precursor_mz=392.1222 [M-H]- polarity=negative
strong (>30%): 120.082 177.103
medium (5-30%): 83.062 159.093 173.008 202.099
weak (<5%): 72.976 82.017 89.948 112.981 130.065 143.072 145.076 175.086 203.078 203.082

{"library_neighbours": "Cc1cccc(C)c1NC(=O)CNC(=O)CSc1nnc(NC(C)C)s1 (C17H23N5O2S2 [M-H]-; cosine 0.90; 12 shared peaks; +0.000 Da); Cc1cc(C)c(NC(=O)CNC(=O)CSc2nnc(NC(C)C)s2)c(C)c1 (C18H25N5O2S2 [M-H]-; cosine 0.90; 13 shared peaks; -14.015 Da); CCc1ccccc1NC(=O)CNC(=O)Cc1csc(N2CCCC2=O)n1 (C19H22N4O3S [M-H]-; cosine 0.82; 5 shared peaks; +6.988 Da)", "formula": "C17H23N5O2S2", "rdbe": "9", "groups": "amide; thioether; benzene ring", "name": "N-{[(2,3-dimethylphenyl)carbamoyl]methyl}-2-({5-[(propan-2-yl)amino]-1,3,4-thiadiazol-2-yl}sulfanyl)acetamide", "smiles": "Cc1cccc(NC(=O)CNC(=O)CSc2nnc(NC(C)C)s2)c1C", "instrument": "Bruker timsTOF Pro 2", "collision_energy": "60 eV", "ccs": "196.8"}
